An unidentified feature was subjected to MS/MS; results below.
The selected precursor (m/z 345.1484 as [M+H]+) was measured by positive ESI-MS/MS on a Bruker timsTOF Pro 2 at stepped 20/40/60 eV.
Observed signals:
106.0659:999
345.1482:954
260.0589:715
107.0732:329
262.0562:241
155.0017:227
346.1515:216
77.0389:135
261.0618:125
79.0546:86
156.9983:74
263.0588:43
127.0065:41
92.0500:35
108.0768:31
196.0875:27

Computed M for [M+H]+: 345.1484 - 1.0073 = 344.1411
Accurate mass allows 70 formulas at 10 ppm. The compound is C18H21ClN4O (+2.1 ppm, 10 rings plus double bonds).
Major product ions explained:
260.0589 C13H11ClN3O+, loss of piperidine (C5H11N)
155.0017 C6H4ClN2O+, loss of C12H18N2
127.0065 C5H4ClN2+, loss of C13H18N2O
106.0659 C7H8N+, loss of C11H14ClN3O
77.0389 C6H5+, loss of C12H17ClN4O
The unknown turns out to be 3-chloro-N-[(6-methylpyridin-3-yl)methyl]-5-(piperidine-1-carbonyl)pyridin-2-amine; its formula is C18H21ClN4O and its SMILES is Cc1ccc(CNc2ncc(C(=O)N3CCCCC3)cc2Cl)cn1.
